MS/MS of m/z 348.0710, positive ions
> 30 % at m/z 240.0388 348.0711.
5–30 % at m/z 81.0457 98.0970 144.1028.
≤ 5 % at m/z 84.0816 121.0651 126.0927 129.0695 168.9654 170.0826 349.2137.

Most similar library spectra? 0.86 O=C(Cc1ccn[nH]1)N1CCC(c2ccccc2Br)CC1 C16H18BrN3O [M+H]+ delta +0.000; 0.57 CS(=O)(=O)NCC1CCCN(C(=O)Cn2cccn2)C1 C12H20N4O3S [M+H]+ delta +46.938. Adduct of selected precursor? [M+H]+. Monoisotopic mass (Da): 347.0633. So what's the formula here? C16H18BrN3O. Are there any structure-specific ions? 84.0816 = tetrahydropyridinium (piperidine type). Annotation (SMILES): O=C(Cc1ccn[nH]1)N1CCC(c2ccc(Br)cc2)CC1. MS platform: Bruker timsTOF Pro 2. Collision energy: 20/40/60 eV combined. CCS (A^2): 179.0.
